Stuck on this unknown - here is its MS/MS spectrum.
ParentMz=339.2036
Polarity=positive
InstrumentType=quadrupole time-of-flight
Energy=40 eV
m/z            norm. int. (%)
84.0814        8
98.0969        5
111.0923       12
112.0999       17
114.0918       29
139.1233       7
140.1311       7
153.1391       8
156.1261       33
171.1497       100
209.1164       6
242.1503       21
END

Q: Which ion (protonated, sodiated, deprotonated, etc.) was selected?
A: [M+H]+
Q: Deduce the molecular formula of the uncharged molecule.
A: C16H26N4O4
Q: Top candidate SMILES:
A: CC(O)CN1CCN(CC(=O)NC(=O)NCc2ccco2)C(C)C1
